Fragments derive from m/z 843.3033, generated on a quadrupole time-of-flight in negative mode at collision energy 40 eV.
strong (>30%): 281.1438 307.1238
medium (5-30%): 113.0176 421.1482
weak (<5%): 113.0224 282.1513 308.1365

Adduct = [2M-H]-
Neutral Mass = 422.1559
Formula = C18H26N6O2S2
Precursor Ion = C36H51N12O4S4-
Fragments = 113.0176 C4H5N2S-
Smiles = Cc1csc(NC(=O)NCC2CCCC(CNC(=O)Nc3nc(C)cs3)C2)n1
